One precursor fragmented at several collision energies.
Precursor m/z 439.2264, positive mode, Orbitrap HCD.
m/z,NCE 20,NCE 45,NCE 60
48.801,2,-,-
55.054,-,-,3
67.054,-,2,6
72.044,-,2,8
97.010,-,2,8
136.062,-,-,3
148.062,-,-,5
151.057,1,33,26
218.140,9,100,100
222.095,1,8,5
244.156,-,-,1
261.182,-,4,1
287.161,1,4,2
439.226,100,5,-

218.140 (C11H16N5+) becomes the base peak at high energy, while 439.226 (C23H31N6OS+) holds that role at low energy.
adduct	[M+H]+
fragments	218.140 C11H16N5+, 151.057 C9H11S+
formula	C23H30N6OS
smiles	O=C(NCCn1ncc2c(N3CCCCCC3)ncnc21)C1(c2cccs2)CCCC1
